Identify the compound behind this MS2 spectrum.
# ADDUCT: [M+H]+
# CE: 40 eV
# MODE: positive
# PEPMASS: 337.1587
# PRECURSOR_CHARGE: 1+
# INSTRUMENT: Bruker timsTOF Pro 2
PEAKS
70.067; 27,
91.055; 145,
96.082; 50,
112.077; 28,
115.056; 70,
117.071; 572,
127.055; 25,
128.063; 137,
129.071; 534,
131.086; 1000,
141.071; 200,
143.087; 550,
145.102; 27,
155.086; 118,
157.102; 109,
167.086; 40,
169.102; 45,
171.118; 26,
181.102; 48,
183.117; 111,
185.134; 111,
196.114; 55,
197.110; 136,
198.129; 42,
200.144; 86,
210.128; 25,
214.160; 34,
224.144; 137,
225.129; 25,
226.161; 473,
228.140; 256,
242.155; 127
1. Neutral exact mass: 336.1508
2. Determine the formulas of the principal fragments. 226.161 C16H20N+, 143.087 C11H11+, 131.086 C10H11+, 129.071 C10H9+, 117.071 C9H9+
3. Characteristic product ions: 91.055 = benzyl/tropylium
4. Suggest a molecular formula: C17H24N2O3S
5. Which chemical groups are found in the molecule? amide, sulfonamide, benzene ring, pyrrolidine
6. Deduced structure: O=C(CS(=O)(=O)NC)N1CCCC1C1CCCc2ccccc21
